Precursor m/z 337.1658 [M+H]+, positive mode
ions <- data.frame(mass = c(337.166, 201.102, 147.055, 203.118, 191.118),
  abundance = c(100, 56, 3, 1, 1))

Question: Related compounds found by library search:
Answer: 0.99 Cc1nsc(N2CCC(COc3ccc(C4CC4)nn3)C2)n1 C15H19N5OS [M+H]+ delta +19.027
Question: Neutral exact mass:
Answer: 336.1586
Question: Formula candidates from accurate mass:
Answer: C19H20N4O2 (-0.3 ppm), C10H22FN8O2P (-0.6 ppm), C14H20F4N4O (+3.6 ppm); 22 CHNOPSFCl formulas within 5 ppm
Question: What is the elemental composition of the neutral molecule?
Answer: C19H20N4O2
Question: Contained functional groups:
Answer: benzene ring, pyrrolidine
Question: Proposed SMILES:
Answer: c1ccc2oc(N3CCC(COc4ccc(C5CC5)nn4)C3)nc2c1
Question: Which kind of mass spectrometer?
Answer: Orbitrap ID-X
Question: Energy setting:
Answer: 20% (normalized)
